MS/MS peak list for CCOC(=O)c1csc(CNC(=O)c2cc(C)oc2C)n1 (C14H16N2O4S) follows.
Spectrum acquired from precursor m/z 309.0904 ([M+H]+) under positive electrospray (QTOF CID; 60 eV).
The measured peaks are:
**30-100%** 123.045 [C7H7O2+]
**5-30%** 81.034 [C5H5O+] 95.050 [C6H7O+]
